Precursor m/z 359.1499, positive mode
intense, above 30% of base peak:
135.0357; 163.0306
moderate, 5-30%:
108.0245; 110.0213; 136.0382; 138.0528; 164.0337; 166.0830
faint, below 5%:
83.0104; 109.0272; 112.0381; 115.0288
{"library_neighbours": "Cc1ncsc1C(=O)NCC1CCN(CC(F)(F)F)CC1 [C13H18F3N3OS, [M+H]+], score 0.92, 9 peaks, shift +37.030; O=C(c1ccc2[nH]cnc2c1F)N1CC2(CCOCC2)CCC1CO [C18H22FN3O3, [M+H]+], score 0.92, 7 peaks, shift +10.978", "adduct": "[M+H]+", "candidate_formulas": "C13H20ClFN8O (-1.8 ppm), C10H23FN6O5S (-2.4 ppm), C16H18F4N4O (+2.7 ppm), C20H23ClN2O2 (-6.1 ppm); 77 CHNOPSFCl formulas within 10 ppm", "formula": "C16H18F4N4O", "fragments": "166.0830 C7H11F3N+, 163.0306 C8H4FN2O+, 138.0528 C5H7F3N+, 135.0357 C7H4FN2+, 112.0381 C3H5F3N+, 110.0213 C3H3F3N+", "smiles": "CN(C(=O)c1ccc2[nH]cnc2c1F)C1CCN(CC(F)(F)F)CC1", "name": "4-fluoro-N-methyl-N-[1-(2,2,2-trifluoroethyl)piperidin-4-yl]-1H-1,3-benzodiazole-5-carboxamide", "instrument": "Bruker timsTOF Pro 2", "collision_energy": "60 eV", "ccs": "177.6"}
